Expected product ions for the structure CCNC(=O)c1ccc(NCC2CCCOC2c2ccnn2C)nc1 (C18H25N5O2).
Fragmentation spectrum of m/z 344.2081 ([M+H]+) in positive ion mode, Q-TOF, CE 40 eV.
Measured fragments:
mz, I
178.0980, 100
133.0402, 95
167.1184, 65
179.1055, 17
299.1501, 13
135.0557, 10
95.0606, 6
105.0448, 5
78.0340, 4
150.0676, 4
149.0721, 4
121.0766, 3
149.1068, 3
107.0607, 3
122.0843, 2
CCS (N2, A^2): 179.3
